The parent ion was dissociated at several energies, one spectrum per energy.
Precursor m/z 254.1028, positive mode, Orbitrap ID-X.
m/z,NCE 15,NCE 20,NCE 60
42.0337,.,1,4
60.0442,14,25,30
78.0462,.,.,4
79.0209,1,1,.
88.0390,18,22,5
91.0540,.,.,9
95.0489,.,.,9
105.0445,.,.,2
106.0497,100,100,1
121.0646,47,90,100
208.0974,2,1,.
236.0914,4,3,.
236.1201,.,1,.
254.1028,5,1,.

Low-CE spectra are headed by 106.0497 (C3H8NO3+); high-CE spectra are headed by 121.0646 (C8H9O+).
adduct	[M+H]+
fragments	121.0646 C8H9O+; 106.0497 C3H8NO3+; 88.0390 C3H6NO2+; 60.0442 C2H6NO+
formula	C12H15NO5
smiles	O(C)c1ccc(CC(=O)NC(CO)C(=O)O)cc1
